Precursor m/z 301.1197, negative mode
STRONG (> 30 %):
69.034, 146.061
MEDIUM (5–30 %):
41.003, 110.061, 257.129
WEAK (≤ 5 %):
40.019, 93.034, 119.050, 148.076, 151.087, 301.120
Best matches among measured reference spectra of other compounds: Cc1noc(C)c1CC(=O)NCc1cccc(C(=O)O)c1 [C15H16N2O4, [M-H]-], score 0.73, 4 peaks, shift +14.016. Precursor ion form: [M-H]-. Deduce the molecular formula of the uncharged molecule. C16H18N2O4. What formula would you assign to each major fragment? 146.061 C9H8NO-, 110.061 C6H8NO-, 41.003 C2HO-. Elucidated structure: Cc1noc(C)c1CN1CCOc2ccccc2C1C(=O)O. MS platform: Orbitrap ID-X. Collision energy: stepped or merged NCE 15/20/60.
